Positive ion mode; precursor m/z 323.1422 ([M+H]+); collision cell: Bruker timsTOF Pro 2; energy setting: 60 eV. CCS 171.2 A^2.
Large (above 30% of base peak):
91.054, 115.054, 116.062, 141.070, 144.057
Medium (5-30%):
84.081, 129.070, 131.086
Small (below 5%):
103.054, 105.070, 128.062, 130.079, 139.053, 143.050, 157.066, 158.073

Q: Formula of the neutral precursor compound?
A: C16H22N2O3S
Q: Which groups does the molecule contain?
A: amide, sulfonamide, benzene ring, piperidine
Q: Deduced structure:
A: Cc1ccccc1C1CC1C(=O)N1CCCC(S(N)(=O)=O)C1
Q: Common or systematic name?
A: 1-[2-(2-methylphenyl)cyclopropanecarbonyl]piperidine-3-sulfonamide
